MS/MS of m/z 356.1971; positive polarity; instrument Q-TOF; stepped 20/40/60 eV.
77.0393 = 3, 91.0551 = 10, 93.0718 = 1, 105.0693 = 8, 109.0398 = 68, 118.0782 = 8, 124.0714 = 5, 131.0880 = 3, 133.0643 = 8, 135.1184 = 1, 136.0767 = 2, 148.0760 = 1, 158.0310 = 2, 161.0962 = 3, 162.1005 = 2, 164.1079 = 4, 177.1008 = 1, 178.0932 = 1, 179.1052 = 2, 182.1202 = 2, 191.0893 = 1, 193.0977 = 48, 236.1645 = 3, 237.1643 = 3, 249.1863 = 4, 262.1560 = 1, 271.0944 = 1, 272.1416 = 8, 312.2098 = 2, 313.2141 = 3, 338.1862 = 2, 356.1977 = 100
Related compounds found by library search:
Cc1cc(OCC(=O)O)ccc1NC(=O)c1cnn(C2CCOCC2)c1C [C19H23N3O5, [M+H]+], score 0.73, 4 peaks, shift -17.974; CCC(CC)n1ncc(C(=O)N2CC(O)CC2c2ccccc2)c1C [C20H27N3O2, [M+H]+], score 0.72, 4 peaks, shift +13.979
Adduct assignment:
[M+H]+
Possible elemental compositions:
C20H25N3O3 (+0.7 ppm), C15H25F4N3O2 (+4.3 ppm), C14H30ClN3O5 (+6.8 ppm); 43 CHNOPSFCl formulas within 10 ppm
Composition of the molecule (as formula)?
C20H25N3O3
Formula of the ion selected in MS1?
C20H26N3O3+
Which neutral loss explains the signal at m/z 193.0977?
C10H13NO
Which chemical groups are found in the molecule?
amide, benzene ring, pyrrolidine, pyrazole
Can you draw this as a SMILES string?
Cc1c(C(=O)N2CCC(Oc3ccccc3)C2)cnn1C1CCOCC1
